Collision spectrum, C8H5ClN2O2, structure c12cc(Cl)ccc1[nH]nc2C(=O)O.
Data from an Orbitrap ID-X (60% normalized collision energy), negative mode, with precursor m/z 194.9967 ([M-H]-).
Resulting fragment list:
Abundant, above 30% of base peak | 64.0188, 115.0299
Less abundant, 5-30% | 65.0141, 88.0189, 151.0065
Low abundance, below 5% | 50.0032, 74.0032, 87.0235, 123.9956
